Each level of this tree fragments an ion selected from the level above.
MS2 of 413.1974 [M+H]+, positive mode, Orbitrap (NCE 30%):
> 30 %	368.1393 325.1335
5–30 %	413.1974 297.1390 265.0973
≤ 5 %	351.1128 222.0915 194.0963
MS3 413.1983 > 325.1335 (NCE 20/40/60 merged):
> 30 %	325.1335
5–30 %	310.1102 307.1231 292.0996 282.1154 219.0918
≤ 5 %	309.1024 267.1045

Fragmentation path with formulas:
C25H25N4O2+ -(C3H8N2O)-> C22H17N2O+
formula: C25H24N4O2
smiles: CN(C)Cc1cccc(N=C(c2ccccc2)c2c(O)[nH]c3cc(C(N)=O)ccc23)c1
